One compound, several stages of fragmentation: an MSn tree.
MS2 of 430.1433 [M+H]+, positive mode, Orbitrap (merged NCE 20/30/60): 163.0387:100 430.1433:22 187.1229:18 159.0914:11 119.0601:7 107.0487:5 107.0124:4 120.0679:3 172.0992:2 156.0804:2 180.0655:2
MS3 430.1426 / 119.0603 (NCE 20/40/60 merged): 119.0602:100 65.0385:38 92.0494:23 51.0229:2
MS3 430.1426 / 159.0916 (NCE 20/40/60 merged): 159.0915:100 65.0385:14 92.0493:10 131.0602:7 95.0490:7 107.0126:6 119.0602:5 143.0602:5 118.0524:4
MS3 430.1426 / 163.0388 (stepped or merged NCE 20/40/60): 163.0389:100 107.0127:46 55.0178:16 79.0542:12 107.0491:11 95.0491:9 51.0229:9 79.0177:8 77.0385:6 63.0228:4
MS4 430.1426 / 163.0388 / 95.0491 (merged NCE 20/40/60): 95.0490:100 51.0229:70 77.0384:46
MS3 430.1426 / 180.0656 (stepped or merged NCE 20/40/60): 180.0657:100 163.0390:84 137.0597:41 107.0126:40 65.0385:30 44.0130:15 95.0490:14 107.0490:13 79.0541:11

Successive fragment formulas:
C21H24N3O5S+, minus C14H17NO5S gives C7H7N2+
C21H24N3O5S+, minus C11H13NO5S gives C10H11N2+
C21H24N3O5S+, minus C12H17N3O2S gives C9H7O3+, minus C3O2 gives C6H7O+
C21H24N3O5S+, minus C12H14N2O2S gives C9H10NO3+
FORMULA: C21H23N3O5S
SMILES: c1(C(=O)N2CCC(N3c4ccccc4N(C)S3(=O)=O)CC2)cccc2c1OCCO2
